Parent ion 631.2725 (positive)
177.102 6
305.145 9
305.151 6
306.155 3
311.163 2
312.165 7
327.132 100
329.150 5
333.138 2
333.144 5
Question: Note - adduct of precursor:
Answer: [2M+Na]+
Question: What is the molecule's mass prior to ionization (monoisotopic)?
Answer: 304.1423
Question: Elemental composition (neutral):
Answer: C16H20N2O4
Question: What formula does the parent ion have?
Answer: C32H40N4NaO8+
Question: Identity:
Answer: rac-4-[(2R,3R)-3-methyl-1,4-dioxane-2-carbonyl]-1-phenylpiperazin-2-one
Question: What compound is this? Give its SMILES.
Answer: CC1OCCOC1C(=O)N1CCN(c2ccccc2)C(=O)C1
Question: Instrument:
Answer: Bruker timsTOF Pro 2
Question: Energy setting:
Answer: 40 eV
Question: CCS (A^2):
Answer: 232.2
